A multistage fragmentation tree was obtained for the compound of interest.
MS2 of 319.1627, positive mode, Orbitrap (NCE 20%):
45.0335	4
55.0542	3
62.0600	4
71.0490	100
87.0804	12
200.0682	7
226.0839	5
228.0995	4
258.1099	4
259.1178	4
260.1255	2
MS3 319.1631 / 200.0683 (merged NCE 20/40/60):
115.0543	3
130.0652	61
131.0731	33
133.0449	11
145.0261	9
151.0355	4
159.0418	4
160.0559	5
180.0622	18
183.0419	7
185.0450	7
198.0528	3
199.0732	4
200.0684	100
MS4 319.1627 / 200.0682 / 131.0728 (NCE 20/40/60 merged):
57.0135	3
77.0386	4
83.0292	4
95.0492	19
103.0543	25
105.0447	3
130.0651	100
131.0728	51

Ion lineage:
C15H22F3N2O2+, minus C5H13NO2 gives C10H9F3N+
{"adduct": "[M+H]+", "formula": "C15H21F3N2O2", "smiles": "NCCON=C(CCCCOC)c1ccc(C(F)(F)F)cc1", "name": "fluvoxamine"}
